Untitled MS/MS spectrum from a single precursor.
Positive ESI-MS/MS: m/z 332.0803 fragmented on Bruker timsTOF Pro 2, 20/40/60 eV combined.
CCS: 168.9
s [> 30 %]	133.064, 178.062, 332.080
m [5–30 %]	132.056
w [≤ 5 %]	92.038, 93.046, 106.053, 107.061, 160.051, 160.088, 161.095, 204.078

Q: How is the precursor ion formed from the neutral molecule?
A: [M+H]+
Q: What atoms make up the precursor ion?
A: C16H15ClN3O3+
Q: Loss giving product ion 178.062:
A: C8H7ClO
Q: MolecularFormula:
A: C16H14ClN3O3
Q: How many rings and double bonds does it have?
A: 11
Q: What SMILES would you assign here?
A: Cn1cnc2cc(C(=O)OCCOc3ccc(Cl)cc3)cnc21
Q: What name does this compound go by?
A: 2-(4-chlorophenoxy)ethyl 3-methyl-3H-imidazo[4,5-b]pyridine-6-carboxylate
